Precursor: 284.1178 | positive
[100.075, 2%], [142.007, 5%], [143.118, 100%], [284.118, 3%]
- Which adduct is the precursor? [M+H]+
- Which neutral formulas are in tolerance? C11H17N5O2S (+0.8 ppm), C10H19ClFN3O3 (+2.2 ppm), C8H18FN5O3S (-3.2 ppm); 10 CHNOPSFCl formulas within 5 ppm
- What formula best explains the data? C11H17N5O2S
- Parent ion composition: C11H18N5O2S+
- Annotated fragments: 143.118 C7H15N2O+; 142.007 C4H4N3OS+
- Which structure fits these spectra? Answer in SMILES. CC(=O)N1CCCN(C(=O)Nc2nnc(C)s2)CC1
- MS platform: Orbitrap ID-X
- Collision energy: 15% (normalized)
